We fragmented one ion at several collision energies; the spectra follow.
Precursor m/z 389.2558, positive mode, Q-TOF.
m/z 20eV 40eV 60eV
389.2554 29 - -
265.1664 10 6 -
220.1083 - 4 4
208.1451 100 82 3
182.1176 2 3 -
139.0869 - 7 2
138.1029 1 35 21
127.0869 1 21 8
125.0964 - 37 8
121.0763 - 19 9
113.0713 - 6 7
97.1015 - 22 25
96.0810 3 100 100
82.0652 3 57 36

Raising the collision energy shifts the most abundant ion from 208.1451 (C11H18N3O+) to 96.0810 (C6H10N+).
Q: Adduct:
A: [M+H]+
Q: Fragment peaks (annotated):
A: 265.1664 C13H21N4O2+, 208.1451 C11H18N3O+, 138.1029 C7H12N3+, 127.0869 C6H11N2O+, 125.0964 C8H13O+, 121.0763 C7H9N2+, 97.1015 C7H13+, 96.0810 C6H10N+
Q: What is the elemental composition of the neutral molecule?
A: C21H32N4O3
Q: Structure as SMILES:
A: CC(C)c1nnc(C23CCC2CCN3C(=O)CNC(=O)CC2CCCCC2)o1
